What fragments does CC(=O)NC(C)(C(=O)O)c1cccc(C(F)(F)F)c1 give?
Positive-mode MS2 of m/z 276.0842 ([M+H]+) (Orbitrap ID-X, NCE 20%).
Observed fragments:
strong (>30%): 60.044 188.068 217.047 234.074
medium (5-30%): 171.042 189.052 197.041 199.037 230.079
weak (<5%): 43.018 276.085
